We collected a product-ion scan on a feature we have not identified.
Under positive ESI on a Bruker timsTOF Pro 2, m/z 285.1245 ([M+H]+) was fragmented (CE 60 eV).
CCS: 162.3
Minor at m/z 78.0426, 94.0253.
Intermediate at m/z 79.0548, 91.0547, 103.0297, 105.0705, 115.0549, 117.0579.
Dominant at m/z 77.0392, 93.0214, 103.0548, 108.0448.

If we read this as [M+H]+, the neutral should be 285.1245 - 1.0073 = 284.1172 Da.
Got 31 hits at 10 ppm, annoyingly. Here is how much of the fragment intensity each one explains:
C13H17FN2O4 0.0 ppm, 99%
C16H16N2O3 +4.0 ppm, 99%
C10H17N6O2P +7.6 ppm, 99%
Candidate C16H16N2O3 preferred (+4.0 ppm, RDBE 10); candidates such as C13H17FN2O4 achieve the same coverage only with more heteroatom kinds.
Breaking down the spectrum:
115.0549 C9H7+, loss of C7H10N2O3
108.0448 C6H6NO+, loss of C10H11NO2
105.0705 C8H9+, loss of C8H8N2O3
103.0548 C8H7+, loss of C8H10N2O3
103.0297 C6H3N2+, loss of C10H14O3
93.0214 C5H3NO+, loss of C11H14NO2
91.0547 C7H7+, loss of C9H10N2O3
79.0548 C6H7+, loss of C10H10N2O3
77.0392 C6H5+, loss of C10H12N2O3; phenyl
Cleaved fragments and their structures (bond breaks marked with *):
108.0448 *c1cccc(OC)n1
93.0214 *Oc1cccc(*)n1
79.0548 *c1ccccc1
77.0392 *c1ccccc1
Structure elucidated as c1(C(=O)NC2(c3ccccc3)COC2)cccc(OC)n1; its formula is C16H16N2O3.
